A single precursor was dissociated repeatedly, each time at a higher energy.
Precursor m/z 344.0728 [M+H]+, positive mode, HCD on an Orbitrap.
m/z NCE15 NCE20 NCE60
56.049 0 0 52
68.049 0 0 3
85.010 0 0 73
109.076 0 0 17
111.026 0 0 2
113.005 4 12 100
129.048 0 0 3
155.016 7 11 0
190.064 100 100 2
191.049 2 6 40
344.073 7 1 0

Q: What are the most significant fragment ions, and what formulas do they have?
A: 190.064 C6H12N3O2S+, 155.016 C7H7O2S+, 109.076 C6H9N2+, 85.010 C4H5S+
Q: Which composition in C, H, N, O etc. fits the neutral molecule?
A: C13H17N3O4S2
Q: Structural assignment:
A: CCn1cc(S(=O)(=O)NC(CC(=O)O)c2ccsc2)nc1C
